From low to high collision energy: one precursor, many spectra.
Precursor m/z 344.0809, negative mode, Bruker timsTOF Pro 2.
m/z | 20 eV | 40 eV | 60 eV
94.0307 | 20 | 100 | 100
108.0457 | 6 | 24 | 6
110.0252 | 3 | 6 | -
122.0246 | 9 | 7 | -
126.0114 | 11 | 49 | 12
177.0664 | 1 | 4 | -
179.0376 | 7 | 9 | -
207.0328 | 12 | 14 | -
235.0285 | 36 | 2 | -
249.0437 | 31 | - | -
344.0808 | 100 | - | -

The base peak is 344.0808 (C17H15ClN3O3-) when the collision energy is low and 94.0307 (C5H4NO-) when it is high.
Adduct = [M-H]-
Fragments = 249.0437 C12H10ClN2O2-; 235.0285 C11H8ClN2O2-; 207.0328 C10H8ClN2O-; 126.0114 C6H5ClN-; 108.0457 C6H6NO-; 94.0307 C5H4NO-
Formula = C17H16ClN3O3
Name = N-[1-(3-chlorophenyl)-2-oxopyrrolidin-3-yl]-2-(2-oxo-1,2-dihydropyridin-1-yl)acetamide
Smiles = O=C(Cn1ccccc1=O)NC1CCN(c2cccc(Cl)c2)C1=O
